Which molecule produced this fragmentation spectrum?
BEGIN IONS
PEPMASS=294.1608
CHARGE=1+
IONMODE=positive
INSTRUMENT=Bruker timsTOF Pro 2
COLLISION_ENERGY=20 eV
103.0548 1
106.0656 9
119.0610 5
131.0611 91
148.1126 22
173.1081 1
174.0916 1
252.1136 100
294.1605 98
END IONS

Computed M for [M+H]+: 294.1608 - 1.0073 = 293.1535
Accurate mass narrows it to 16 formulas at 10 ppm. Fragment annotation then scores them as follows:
C18H19N3O +2.4 ppm, 100%
C8H17F2N9O +3.8 ppm, 58%
C13H19F4N3 +6.9 ppm, 57%
C11H16FN9 +7.7 ppm, 100%
Coverage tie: C18H19N3O and C11H16FN9. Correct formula C18H19N3O, mass error +2.4 ppm, RDBE 11.
Consistent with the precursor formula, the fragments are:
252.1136 C15H14N3O+, loss of propene (C3H6)
148.1126 C10H14N+, loss of C8H6N2O
131.0611 C8H7N2+, loss of C10H13NO
119.0610 C7H7N2+, loss of C11H13NO
106.0656 C7H8N+, loss of C11H12N2O
We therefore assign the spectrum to CC(C)N(C(=O)Cn1ncc2ccccc21)c1ccccc1, a compound of formula C18H19N3O.
